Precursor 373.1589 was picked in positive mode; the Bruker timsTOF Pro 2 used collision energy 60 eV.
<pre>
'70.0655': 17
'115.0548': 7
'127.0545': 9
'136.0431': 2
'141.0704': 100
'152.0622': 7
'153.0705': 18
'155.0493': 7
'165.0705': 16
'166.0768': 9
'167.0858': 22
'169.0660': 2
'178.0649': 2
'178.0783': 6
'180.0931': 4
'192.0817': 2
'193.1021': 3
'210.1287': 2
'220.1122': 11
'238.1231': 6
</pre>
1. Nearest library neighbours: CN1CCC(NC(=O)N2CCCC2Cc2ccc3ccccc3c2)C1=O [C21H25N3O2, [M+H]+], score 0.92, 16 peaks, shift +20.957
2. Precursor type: [M+H]+
3. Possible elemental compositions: C10H25N6O7P (-1.6 ppm), C20H24N2O3S (+2.3 ppm), C17H26Cl2N4O (+8.8 ppm); 94 CHNOPSFCl formulas within 10 ppm
4. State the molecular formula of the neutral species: C20H24N2O3S
5. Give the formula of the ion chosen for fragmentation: C20H25N2O3S+
6. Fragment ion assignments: 167.0858 C13H11+; 153.0705 C12H9+; 141.0704 C11H9+
7. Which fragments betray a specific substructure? 70.0655 = pyrrolinium (proline/pyrrolidine immonium)
8. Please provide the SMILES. O=C(NC1CCS(=O)(=O)C1)N1CCCC1Cc1cccc2ccccc12
9. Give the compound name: N-(1,1-dioxo-1lambda6-thiolan-3-yl)-2-[(naphthalen-1-yl)methyl]pyrrolidine-1-carboxamide
